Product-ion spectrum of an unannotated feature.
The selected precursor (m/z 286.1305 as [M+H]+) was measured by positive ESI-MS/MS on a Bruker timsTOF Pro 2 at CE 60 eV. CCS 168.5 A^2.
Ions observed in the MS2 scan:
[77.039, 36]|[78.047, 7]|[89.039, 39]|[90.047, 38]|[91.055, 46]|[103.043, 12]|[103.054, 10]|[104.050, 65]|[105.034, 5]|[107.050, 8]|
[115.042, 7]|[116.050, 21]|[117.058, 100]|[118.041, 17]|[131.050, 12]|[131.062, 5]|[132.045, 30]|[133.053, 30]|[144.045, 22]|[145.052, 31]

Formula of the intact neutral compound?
C14H15N5O2
Assigned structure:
CCc1nc(Cn2cc(-c3ccccc3OC)nn2)no1
